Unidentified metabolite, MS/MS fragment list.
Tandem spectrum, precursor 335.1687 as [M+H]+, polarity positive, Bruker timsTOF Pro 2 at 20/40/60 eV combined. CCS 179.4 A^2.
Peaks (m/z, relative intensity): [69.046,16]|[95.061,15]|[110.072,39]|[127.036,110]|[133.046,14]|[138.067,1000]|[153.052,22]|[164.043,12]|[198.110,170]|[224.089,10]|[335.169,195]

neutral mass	334.1605
precursor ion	C17H21F2N4O+
formula	C17H20F2N4O
smiles	Cc1cn(C)nc1NC(=O)N1CCCC(c2ccc(F)c(F)c2)C1
